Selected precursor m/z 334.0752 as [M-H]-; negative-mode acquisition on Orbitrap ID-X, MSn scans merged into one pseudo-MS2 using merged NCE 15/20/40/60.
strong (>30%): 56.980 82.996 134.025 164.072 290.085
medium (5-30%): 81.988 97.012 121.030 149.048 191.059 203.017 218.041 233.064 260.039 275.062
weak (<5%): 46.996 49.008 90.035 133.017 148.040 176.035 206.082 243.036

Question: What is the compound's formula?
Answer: C16H17NO5S
Question: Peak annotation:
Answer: 290.085 C15H16NO3S-; 164.072 C9H10NO2-; 82.996 C4H3S-
Question: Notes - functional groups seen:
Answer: carboxylic acid; amide; methoxy; benzene ring; thiophene
Question: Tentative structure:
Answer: COc1ccc(CN(C)C(=O)c2ccc(C(=O)O)s2)c(OC)c1
